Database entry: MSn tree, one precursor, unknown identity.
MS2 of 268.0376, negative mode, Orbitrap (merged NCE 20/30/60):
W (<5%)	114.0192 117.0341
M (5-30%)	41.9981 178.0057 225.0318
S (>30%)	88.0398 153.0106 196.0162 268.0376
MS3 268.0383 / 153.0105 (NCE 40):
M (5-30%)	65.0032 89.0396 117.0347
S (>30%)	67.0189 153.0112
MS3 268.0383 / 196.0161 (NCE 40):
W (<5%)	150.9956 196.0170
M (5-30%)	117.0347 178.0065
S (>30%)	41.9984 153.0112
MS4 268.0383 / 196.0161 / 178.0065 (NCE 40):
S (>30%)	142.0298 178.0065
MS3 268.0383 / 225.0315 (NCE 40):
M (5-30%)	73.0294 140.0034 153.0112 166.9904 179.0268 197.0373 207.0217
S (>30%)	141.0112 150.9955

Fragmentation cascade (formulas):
C12H11ClNO4-, minus C4H5NO3 gives C8H6ClO-
C12H11ClNO4-, minus C3H4O2 gives C9H7ClNO2-, minus H2O gives C9H5ClNO-
C12H11ClNO4-, minus CHNO gives C11H10ClO3-
Identify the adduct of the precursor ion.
[M-H]-
Suggest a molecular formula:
C12H12ClNO4
Candidate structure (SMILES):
O=C(O)CCNC(=O)C1Cc2cc(Cl)ccc2O1
